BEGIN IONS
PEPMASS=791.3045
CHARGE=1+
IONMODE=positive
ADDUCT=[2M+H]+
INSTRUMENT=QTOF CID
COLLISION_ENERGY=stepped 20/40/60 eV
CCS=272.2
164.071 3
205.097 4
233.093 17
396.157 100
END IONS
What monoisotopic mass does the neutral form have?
395.1481
Q: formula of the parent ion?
C42H43N6O10+
Which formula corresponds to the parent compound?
C21H21N3O5
RDB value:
13
Key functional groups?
amide; lactam; benzene ring; pyridine
Suggested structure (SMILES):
O=C(Nc1cnc2c(c1)COCC2)C1CC(=O)N(c2ccc3c(c2)OCCO3)C1
